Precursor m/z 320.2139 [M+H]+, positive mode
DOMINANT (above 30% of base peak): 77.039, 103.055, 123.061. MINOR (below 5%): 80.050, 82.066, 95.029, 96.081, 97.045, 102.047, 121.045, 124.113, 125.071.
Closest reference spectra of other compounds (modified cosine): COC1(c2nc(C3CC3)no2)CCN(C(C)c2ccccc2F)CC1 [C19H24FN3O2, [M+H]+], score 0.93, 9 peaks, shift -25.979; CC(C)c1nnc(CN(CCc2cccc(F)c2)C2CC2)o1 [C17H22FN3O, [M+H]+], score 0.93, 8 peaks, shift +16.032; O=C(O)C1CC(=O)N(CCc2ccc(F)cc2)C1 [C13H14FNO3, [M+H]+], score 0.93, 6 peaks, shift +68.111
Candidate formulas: C18H26FN3O (+2.0 ppm), C16H31FNO2P (-3.2 ppm), C18H29N3S (-5.0 ppm); 13 CHNOPSFCl formulas within 10 ppm
What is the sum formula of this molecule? C18H26FN3O
Interpreted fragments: 125.071 C6H9N2O+, 124.113 C8H14N+, 123.061 C8H8F+, 82.066 C5H8N+, 77.039 C6H5+
Which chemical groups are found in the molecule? tertiary amine; urea; benzene ring; piperidine; aryl fluoride
Can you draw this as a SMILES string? C=CCN1CCC(NC(=O)N(C)C(C)c2ccccc2F)CC1
MS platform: Bruker timsTOF Pro 2
Which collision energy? 60 eV
Collision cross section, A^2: 175.4
